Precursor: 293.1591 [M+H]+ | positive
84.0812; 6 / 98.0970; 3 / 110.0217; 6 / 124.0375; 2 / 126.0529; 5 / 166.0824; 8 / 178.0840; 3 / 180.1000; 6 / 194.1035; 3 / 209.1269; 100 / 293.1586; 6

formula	C12H19F3N4O
fragments	209.1269 C9H16F3N2+; 180.1000 C8H13F3N+; 126.0529 C4H7F3N+; 110.0217 C3H3F3N+; 84.0812 C5H10N+
rdbe	4
smiles	Cc1noc(CN2CCN(CC(F)(F)F)CC2(C)C)n1
instrument	Bruker timsTOF Pro 2
collision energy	20/40/60 eV combined
ccs	162.9
